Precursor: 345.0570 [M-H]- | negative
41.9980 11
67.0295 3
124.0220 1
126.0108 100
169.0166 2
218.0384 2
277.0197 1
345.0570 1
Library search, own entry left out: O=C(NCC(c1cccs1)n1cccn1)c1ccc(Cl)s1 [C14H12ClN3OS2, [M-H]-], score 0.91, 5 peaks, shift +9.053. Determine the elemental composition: C16H15ClN4OS. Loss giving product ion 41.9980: C15H14ClN3S. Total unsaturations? 11. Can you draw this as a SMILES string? O=C(NCC(c1ccsc1)n1cccn1)Nc1ccccc1Cl. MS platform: Orbitrap ID-X. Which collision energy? NCE 20%.
